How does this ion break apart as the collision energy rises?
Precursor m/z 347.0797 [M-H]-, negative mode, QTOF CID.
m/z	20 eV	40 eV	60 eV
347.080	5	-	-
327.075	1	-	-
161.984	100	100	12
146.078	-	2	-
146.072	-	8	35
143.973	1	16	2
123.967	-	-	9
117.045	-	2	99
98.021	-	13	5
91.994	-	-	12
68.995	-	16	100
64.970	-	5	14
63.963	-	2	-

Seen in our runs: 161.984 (C2H3F3NO2S-) tops the low-energy scan, 68.995 (CF3-) tops the high-energy scan.
Assigned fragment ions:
161.984 C2H3F3NO2S-; 146.072 C8H8N3-; 143.973 C2HF3NOS-; 117.045 C7H5N2-; 68.995 CF3-; 64.970 HO2S-
Suggest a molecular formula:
C13H15F3N4O2S
Write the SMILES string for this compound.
O=S(=O)(NCc1nc2ccccc2n1C1CC1)NCC(F)(F)F
